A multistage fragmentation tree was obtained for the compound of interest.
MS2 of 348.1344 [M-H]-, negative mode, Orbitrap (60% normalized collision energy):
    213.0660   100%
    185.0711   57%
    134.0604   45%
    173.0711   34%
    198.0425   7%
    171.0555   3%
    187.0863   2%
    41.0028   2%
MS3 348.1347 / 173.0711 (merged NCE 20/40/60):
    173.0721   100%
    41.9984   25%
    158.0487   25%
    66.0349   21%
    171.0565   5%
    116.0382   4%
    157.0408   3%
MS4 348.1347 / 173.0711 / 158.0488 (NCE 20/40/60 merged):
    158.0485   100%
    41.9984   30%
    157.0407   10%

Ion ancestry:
C20H18N3O3-, minus C10H9NO2 gives C10H9N2O-, minus CH3 gives C9H6N2O-
formula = C20H19N3O3
smiles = CCc1nc(OCC(=O)Nc2cccc(C(C)=O)c2)c2ccccc2n1
